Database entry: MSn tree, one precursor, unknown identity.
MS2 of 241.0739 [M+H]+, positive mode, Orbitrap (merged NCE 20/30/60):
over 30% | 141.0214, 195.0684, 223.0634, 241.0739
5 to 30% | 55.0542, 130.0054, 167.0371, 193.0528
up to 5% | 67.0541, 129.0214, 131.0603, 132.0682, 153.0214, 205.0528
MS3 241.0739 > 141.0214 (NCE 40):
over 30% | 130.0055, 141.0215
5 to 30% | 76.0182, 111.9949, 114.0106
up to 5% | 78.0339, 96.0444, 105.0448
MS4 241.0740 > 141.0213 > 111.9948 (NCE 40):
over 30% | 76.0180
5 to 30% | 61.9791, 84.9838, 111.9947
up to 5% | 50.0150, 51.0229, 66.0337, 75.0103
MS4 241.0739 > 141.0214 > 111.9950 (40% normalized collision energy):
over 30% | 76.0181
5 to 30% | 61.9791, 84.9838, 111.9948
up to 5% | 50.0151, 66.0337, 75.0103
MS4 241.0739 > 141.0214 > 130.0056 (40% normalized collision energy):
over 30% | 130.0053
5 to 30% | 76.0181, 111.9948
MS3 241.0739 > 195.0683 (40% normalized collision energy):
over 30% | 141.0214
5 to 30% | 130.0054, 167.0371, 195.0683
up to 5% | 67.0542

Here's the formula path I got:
C11H14ClN2O2+ -(C5H8O2)-> C6H6ClN2+ -(CH3N)-> C5H3ClN+
C11H14ClN2O2+ -(C5H8O2)-> C6H6ClN2+ -(CH3N)-> C5H3ClN+
C11H14ClN2O2+ -(CH2O2)-> C10H12ClN2+
{"formula": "C11H13ClN2O2", "smiles": "C1CC(C(=O)O)CCN1c1ccc(Cl)cn1"}
